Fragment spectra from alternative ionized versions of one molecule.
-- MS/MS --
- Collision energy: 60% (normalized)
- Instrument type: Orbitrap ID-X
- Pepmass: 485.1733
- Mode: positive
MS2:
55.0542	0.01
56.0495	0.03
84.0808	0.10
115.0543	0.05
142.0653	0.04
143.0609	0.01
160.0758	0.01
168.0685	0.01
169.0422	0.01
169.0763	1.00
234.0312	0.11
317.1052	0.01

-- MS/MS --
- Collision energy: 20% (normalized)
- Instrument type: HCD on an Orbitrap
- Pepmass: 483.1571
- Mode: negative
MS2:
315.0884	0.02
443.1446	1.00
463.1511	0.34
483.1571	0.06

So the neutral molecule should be 484.1660 from 485.1733 as [M+H]+, 484.1644 from 483.1571 as [M-H]-.
1. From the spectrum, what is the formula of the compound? C24H23F3N6S
2. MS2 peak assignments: from the [M-H]- precursor, 463.1511 C24H21F2N6S-, 443.1446 C24H20FN6S-
3. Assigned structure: Cc1c(CN2CCC(Nc3ncnc4sc(CC(F)(F)F)cc34)CC2)ccc2[nH]c(C#N)cc12
